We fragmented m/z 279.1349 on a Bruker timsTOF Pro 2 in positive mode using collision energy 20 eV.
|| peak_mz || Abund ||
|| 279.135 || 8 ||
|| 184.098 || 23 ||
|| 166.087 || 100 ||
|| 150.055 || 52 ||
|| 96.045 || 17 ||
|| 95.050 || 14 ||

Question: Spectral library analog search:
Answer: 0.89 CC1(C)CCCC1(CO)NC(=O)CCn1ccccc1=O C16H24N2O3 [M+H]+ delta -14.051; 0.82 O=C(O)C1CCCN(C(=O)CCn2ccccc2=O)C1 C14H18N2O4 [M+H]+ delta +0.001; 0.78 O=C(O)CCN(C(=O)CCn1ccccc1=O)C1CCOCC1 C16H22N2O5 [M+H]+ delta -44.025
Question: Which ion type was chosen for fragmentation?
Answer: [M+H]+
Question: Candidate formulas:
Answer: C11H19FN2O5 (-0.6 ppm), C14H18N2O4 (+3.5 ppm), C8H19N6O3P (+7.2 ppm), C14H19ClN4 (-7.9 ppm), C9H16F2N6O2 (-9.6 ppm); 20 CHNOPSFCl formulas within 10 ppm
Question: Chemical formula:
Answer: C14H18N2O4
Question: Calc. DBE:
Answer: 7
Question: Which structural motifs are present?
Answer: carboxylic acid, amide, pyridine
Question: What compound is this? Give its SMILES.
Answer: c1cccc(=O)n1CCC(=O)NC1CCCC1C(=O)O
